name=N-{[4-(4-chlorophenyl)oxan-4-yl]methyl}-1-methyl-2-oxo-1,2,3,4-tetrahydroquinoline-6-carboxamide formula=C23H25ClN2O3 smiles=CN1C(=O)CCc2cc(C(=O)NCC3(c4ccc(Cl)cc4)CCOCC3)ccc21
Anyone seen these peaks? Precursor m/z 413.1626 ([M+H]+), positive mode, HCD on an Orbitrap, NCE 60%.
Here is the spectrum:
s >30%: 188.071 | m 5-30%: 132.081, 142.065, 160.076, 178.086 | w <5%: 115.054, 117.057, 118.065
